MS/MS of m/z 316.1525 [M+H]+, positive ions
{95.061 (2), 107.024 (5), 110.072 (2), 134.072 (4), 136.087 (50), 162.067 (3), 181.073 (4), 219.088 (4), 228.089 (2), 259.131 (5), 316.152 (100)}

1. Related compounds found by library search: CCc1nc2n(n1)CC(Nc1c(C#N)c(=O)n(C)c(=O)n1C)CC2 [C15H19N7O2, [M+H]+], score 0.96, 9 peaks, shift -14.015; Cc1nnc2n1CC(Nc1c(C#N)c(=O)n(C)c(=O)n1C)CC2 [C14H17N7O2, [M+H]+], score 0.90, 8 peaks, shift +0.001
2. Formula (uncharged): C14H17N7O2
3. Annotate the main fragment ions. 259.131 C12H15N6O+; 181.073 C7H9N4O2+; 136.087 C7H10N3+; 134.072 C7H8N3+; 107.024 C5H3N2O+
4. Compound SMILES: Cc1nc2n(n1)CC(Nc1c(C#N)c(=O)n(C)c(=O)n1C)CC2
5. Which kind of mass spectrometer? Bruker timsTOF Pro 2
6. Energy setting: stepped 20/40/60 eV
7. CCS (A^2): 170.9
